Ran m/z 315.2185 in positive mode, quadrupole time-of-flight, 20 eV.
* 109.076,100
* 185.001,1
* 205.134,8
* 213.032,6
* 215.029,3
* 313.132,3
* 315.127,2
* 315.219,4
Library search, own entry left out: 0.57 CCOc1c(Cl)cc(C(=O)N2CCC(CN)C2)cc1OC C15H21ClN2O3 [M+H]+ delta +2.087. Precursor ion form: [M+H]+. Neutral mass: 314.2107. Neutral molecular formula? C18H26N4O. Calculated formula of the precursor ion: C18H27N4O+. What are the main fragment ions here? 205.134 C12H17N2O+; 109.076 C6H9N2+. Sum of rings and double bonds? 8. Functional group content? tertiary amine; aniline nitrogen; benzene ring; piperazine; pyrazole. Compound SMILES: CCOc1ccccc1N1CCN(Cc2cn(C)nc2C)CC1. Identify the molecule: 1-[(1,3-dimethyl-1H-pyrazol-4-yl)methyl]-4-(2-ethoxyphenyl)piperazine.
